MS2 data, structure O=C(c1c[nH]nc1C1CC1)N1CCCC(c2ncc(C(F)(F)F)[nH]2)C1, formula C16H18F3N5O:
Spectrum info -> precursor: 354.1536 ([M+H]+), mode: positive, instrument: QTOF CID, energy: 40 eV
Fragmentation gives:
strong (>30%): 220.106 [C9H13F3N3+] 191.080 [C8H10F3N2+] 135.056 [C7H7N2O+] 107.061 [C6H7N2+]
medium (5-30%): 80.050
weak (<5%): 246.085 [C10H11F3N3O+] 163.048 [C6H6F3N2+]
CCS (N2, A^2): 177.1
